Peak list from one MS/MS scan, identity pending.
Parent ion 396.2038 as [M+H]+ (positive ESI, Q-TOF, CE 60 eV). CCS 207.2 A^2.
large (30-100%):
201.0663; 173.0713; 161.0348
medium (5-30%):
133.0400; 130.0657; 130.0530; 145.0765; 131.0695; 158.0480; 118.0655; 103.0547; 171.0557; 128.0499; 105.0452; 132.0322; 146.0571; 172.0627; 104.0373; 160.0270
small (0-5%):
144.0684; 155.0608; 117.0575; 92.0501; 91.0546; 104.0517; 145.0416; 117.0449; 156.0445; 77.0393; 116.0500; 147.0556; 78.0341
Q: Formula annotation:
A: C21H25N5O3
Q: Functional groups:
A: amide; benzene ring; piperidine; imidazole
Q: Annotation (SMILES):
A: CC(C)c1nc(C2CCN(C(=O)c3ccc4c(c3)[nH]c(=O)n4C3CC3)CC2)no1
